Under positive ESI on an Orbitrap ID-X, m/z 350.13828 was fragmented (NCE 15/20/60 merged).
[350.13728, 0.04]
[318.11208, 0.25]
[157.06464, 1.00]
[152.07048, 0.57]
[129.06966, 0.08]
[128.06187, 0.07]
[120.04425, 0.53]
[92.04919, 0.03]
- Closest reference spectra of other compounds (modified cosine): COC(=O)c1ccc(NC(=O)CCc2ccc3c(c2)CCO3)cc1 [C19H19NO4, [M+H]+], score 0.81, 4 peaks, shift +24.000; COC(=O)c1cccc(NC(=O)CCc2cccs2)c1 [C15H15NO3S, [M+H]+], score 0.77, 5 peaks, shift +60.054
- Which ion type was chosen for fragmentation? [M+H]+
- MONOISOTOPIC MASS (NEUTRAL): 349.1314
- Elemental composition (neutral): C21H19NO4
- Best-matching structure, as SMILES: COC(=O)c1ccccc1NC(=O)CCc1ccc(-c2ccccc2)o1
